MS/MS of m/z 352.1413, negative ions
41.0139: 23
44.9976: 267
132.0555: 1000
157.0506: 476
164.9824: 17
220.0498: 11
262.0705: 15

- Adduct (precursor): [M-H]-
- Exact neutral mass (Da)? 353.1488
- Which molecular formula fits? C18H19N5O3
- List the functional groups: methoxy, guanidine, benzene ring, imidazole
- SMILES: COc1cc(OC)c(C2N=C(N)Nc3nc4ccccc4n32)cc1OC
- Common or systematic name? 4-(2,4,5-trimethoxyphenyl)-1,4-dihydro[1,3,5]triazino[1,2-a]benzimidazol-2-amine
- MS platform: Orbitrap ID-X
- Which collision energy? 60% (normalized)
